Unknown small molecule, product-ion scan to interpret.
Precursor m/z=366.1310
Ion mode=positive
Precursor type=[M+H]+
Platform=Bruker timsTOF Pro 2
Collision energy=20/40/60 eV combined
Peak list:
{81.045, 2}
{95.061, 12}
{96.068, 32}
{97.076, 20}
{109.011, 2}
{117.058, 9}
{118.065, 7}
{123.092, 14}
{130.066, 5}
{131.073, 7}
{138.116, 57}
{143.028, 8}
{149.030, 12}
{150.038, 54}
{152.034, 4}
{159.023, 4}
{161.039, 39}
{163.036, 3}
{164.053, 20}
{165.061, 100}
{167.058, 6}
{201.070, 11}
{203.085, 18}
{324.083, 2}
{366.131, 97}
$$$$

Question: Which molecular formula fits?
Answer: C17H23N3O2S2
Question: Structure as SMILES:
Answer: Cc1nn(C(C)C)c(C)c1S(=O)(=O)N1c2ccccc2SCC1C
Question: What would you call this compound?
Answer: 4-{[3,5-dimethyl-1-(propan-2-yl)-1H-pyrazol-4-yl]sulfonyl}-3-methyl-3,4-dihydro-2H-1,4-benzothiazine
